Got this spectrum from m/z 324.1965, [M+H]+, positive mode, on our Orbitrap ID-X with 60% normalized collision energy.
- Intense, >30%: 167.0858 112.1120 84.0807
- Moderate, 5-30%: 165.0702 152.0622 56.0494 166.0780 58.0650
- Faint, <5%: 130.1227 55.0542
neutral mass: 323.1885
formula: C21H25NO2
fragments: 167.0858 C13H11+, 112.1120 C7H14N+, 84.0807 C5H10N+
class: Benzene and substituted derivatives / Diphenylmethanes
groups: ester; tertiary amine; benzene ring; piperidine
smiles: c1ccccc1C(C(=O)OC1CCCN(CC)C1)c1ccccc1
name: piperidolate
